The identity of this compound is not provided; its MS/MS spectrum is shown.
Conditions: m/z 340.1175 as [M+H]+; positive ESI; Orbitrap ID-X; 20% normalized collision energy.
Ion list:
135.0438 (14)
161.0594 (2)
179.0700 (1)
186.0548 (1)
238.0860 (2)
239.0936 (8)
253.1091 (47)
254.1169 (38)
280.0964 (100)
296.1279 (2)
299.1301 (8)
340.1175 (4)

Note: [M+H]+ assumed; M = 340.1175 - 1.0073 = 339.1102 Da.
Candidates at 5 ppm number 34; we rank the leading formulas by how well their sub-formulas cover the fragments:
C9H15F2N7O5 -0.1 ppm, 96%
C19H17NO5 -1.3 ppm, 96%
C14H18ClN5O3 +1.2 ppm, 95%
C13H18N5O4P +1.7 ppm, 95%
C12H14FN7O4 +3.2 ppm, 95%
Tied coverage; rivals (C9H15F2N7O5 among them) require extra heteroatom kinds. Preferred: C19H17NO5, -1.3 ppm, RDBE 12.
Key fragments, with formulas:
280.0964 C17H14NO3+, loss of acetic acid (C2H4O2)
254.1169 C16H16NO2+, loss of C3H2O3
239.0936 C15H13NO2+, loss of C4H5O3
Substructures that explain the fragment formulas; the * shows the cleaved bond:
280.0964 *c1onc(-c2ccc(OC)cc2)c1-c1ccc(OC)cc1
What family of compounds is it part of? Phenol ethers / Anisoles
Our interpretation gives mofezolac (C19H17NO5): COc1ccc(-c2noc(CC(=O)O)c2-c2ccc(OC)cc2)cc1
